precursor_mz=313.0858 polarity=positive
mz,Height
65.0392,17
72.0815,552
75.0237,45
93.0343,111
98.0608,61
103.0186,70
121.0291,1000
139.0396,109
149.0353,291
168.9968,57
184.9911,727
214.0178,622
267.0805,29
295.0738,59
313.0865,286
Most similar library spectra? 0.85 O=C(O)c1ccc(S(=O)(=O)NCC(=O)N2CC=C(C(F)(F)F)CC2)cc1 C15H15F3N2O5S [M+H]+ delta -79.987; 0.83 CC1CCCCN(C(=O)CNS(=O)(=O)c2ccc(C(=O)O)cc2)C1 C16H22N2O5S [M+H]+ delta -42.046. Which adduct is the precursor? [M+H]+. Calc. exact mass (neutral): 312.0780. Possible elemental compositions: C13H16N2O5S (+1.7 ppm), C13H17ClN4OS (-8.4 ppm), C9H9F5N6O (+8.7 ppm); 69 CHNOPSFCl formulas within 10 ppm. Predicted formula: C13H16N2O5S. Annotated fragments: 214.0178 C8H8NO4S+, 184.9911 C7H5O4S+, 121.0291 C7H5O2+. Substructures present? carboxylic acid; amide; sulfonamide; benzene ring. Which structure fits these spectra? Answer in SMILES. O=S(=O)(NCC(=O)N(C)C1CC1)c1ccc(C(=O)O)cc1. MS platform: Bruker timsTOF Pro 2. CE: stepped 20/40/60 eV. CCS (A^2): 172.6.
